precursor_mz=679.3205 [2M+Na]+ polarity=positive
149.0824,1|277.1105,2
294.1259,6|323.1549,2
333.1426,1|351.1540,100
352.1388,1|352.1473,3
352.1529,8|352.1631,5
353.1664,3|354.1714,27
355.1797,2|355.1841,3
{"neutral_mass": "328.1648", "formula": "C16H20N6O2", "smiles": "Cn1nnnc1-c1cccc(NC(=O)CN2CCCCCC2=O)c1", "instrument": "Bruker timsTOF Pro 2", "collision_energy": "stepped 20/40/60 eV", "ccs": "252.8"}
